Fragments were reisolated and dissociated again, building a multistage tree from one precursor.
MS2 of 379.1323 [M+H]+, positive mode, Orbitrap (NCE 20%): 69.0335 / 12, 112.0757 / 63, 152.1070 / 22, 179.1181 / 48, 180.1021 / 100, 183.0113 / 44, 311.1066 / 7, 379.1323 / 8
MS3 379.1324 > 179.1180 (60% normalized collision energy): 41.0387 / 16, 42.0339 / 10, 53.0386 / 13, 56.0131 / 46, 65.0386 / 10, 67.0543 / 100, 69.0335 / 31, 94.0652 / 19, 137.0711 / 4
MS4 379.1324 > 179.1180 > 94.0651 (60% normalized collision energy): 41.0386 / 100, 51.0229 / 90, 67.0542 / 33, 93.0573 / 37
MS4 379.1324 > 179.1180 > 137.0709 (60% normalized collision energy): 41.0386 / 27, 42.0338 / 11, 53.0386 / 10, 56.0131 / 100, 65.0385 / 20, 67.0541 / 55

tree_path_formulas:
C18H23N2O5S+ -(C8H8O4S)-> C10H15N2O+ -(C4H7NO)-> C6H8N+
C18H23N2O5S+ -(C8H8O4S)-> C10H15N2O+ -(C3H6)-> C7H9N2O+
What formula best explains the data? C18H22N2O5S. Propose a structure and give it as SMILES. O=C(NS(=O)(=O)c1ccc2c(c1)CCO2)C1CCN(C(=O)C2CC2)CC1.
